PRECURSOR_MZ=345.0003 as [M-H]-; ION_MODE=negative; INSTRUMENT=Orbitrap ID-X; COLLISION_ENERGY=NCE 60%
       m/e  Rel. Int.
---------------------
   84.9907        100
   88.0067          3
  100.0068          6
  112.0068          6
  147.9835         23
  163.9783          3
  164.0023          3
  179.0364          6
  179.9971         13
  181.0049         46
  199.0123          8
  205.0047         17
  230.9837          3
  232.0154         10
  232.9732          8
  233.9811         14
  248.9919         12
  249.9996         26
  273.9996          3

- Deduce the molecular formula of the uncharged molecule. C12H6ClF3N4O3
- Rings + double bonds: 10
- Ontology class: Organoheterocyclic compounds / Benzimidazoles
- What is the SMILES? O=C(O)c1cnn(-c2nc3cc(OC(F)(F)F)c(Cl)cc3[nH]2)c1
